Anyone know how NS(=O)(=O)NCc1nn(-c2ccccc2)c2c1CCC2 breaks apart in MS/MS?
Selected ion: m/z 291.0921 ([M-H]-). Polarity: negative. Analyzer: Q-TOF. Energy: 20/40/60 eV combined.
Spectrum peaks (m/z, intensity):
- Abundant, 30-100%: 79.9813
- Less abundant, 5-30%: 291.0927 183.0929
- Low abundance, 0-5%: 61.9701
